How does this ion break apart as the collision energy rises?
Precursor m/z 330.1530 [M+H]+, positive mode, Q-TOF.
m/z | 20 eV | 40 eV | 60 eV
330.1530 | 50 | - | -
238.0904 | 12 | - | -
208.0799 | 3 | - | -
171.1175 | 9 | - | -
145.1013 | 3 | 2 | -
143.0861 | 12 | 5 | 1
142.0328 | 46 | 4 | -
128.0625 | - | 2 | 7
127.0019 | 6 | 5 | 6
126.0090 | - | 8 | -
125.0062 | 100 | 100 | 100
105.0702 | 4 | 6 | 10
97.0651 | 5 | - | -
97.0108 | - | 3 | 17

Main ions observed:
238.0904 C12H16NO2S+, 143.0861 C11H11+, 142.0328 C6H8NOS+, 125.0062 C6H5OS+, 105.0702 C8H9+, 97.0108 C5H5S+
Provide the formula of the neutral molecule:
C19H23NO2S
Give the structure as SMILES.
Cc1ccc(C(=O)NCC2(c3ccccc3C)CCOCC2)s1
